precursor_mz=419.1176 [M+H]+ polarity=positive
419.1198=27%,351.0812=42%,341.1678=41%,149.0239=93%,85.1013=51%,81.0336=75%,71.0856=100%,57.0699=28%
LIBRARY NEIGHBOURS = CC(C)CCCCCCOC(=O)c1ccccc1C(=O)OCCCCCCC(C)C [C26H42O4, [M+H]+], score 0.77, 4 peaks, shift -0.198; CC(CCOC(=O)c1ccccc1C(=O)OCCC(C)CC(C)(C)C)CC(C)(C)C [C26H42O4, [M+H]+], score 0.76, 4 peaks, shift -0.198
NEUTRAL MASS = 418.1100
FORMULA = C22H18N4O3S
FRAGMENTS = 351.0812 C19H15N2O3S+
INSTRUMENT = Orbitrap ID-X
COLLISION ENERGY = 20% (normalized)
